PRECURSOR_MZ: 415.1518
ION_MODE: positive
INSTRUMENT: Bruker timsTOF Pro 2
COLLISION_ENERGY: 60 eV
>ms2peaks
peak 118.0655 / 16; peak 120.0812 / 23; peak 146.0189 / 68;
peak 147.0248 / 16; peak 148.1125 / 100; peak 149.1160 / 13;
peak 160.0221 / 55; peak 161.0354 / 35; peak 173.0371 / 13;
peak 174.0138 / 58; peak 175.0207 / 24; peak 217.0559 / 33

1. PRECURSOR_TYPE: [M+H]+
2. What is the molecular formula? C22H26N2O2S2
3. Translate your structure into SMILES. CCN(CCNC(=O)c1sc2ccccc2c1CS(C)=O)c1ccccc1C
